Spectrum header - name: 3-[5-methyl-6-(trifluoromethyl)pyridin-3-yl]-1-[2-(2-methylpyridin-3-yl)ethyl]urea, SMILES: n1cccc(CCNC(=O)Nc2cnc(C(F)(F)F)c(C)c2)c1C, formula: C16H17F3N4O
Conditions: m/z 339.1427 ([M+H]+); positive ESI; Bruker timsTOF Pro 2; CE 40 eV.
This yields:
+ (<5%): 339.142 [C16H18F3N4O+] 315.083 272.044 | ++ (5-30%): 313.085 270.043 177.064 [C7H8F3N2+] 137.108 | +++ (>30%): 203.043 [C8H6F3N2O+] 183.037 [C8H5F2N2O+] 163.087 [C9H11N2O+] 157.058 [C7H7F2N2+] 120.081 [C8H10N+] 107.073
CCS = 179.3
